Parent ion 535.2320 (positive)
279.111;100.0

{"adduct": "[2M+Na]+", "formula": "C15H16N2O2", "instrument": "Bruker timsTOF Pro 2", "collision_energy": "40 eV", "ccs": "223.1"}
